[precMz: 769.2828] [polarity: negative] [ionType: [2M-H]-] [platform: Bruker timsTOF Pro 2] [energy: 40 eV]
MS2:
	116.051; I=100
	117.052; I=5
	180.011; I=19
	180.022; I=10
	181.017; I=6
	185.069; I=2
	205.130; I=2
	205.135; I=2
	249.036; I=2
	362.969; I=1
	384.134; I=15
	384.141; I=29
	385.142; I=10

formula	C20H23N3O3S
smiles	Cc1cc(C)c(NC(=O)CN(C)S(=O)(=O)Cc2ccc(C#N)cc2)c(C)c1
